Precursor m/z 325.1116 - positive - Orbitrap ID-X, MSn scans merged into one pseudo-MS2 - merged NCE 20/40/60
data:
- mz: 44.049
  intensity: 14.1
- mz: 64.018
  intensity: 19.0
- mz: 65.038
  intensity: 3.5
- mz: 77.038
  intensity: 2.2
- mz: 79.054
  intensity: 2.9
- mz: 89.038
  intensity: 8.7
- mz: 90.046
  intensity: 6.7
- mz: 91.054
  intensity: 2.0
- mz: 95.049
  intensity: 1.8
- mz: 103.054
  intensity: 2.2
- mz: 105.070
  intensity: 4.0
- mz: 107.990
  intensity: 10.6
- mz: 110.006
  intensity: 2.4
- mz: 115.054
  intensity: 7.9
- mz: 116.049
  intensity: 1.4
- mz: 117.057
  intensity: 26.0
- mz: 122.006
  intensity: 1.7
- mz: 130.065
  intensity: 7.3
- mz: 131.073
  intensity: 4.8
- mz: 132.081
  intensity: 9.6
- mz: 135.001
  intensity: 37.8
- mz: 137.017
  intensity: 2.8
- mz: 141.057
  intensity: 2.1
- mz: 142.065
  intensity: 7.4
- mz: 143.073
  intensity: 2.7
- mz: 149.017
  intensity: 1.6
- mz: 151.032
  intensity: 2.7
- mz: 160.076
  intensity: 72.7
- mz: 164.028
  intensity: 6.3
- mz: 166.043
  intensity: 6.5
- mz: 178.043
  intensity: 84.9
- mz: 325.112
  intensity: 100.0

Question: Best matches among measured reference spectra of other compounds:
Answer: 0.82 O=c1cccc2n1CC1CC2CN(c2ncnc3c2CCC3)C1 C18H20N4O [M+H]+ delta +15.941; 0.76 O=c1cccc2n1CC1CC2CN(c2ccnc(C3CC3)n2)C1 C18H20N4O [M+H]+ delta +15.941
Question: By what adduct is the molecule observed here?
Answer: [M+H]+
Question: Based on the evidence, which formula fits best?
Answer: C17H16N4OS
Question: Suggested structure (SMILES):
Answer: O=c1cccc2n1CC1CC2CN(c2ncnc3ccsc23)C1
Question: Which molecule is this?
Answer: 11-{thieno[3,2-d]pyrimidin-4-yl}-7,11-diazatricyclo[7.3.1.0^{2,7}]trideca-2,4-dien-6-one
